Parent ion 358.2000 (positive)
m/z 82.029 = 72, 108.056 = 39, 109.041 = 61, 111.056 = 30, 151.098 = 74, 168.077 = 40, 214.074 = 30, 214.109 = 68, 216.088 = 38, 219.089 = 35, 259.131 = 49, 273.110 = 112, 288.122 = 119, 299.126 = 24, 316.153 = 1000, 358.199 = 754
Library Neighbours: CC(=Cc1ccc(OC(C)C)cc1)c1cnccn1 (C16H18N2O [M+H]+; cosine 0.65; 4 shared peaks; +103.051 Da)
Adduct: [M+H]+
Formula: C17H23N7O2
Neutral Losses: C3H6 (propene) to 316.153
Smiles: CC(C)n1cnnc1C1CCN(c2c(C#N)c(=O)n(C)c(=O)n2C)CC1
Instrument: Bruker timsTOF Pro 2
Collision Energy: 20/40/60 eV combined
Ccs: 185.7
